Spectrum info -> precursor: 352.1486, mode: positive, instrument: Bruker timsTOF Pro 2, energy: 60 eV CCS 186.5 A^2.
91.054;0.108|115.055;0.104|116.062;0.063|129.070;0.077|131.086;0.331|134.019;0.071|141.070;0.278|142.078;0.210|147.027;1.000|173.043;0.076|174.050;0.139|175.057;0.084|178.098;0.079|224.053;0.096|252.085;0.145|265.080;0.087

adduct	[M+H]+
formula	C20H21N3OS
precursor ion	C20H22N3OS+
smiles	CCc1n[nH]c(=O)c(-c2nc(-c3ccc4c(c3)CCC4)cs2)c1CC
name	4-[4-(2,3-dihydro-1H-inden-5-yl)-1,3-thiazol-2-yl]-5,6-diethyl-2,3-dihydropyridazin-3-one
